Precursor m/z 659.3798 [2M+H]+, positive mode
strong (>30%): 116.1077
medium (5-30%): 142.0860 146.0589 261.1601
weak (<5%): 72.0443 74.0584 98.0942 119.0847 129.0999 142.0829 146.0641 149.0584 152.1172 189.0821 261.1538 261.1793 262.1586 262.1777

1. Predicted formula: C17H23N5O2
2. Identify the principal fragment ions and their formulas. 261.1601 C15H21N2O2+; 146.0589 C9H8NO+; 142.0860 C7H12NO2+; 116.1077 C6H14NO+
3. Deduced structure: CCC1CN(C(=O)NCc2ccc(Cn3cncn3)cc2)CCO1
4. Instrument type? Bruker timsTOF Pro 2
5. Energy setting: 60 eV
6. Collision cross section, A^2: 256.7
